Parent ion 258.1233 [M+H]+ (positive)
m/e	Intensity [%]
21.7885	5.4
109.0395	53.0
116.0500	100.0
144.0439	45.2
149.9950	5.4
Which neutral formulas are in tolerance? C14H15N3O2 (-1.6 ppm), C6H17ClFN7O (-2.7 ppm), C11H16FN3O3 (-6.0 ppm); 17 CHNOPSFCl formulas within 10 ppm
Formula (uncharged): C14H15N3O2
Product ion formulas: 144.0439 C9H6NO+; 116.0500 C8H6N+; 109.0395 C5H5N2O+
Determine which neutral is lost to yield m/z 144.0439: C5H10N2O
Tentative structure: O=C1CN(C(=O)c2ccc3cc[nH]c3c2)CCCN1
Which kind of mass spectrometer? Bruker timsTOF Pro 2
Collision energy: 40 eV
CCS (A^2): 153.7
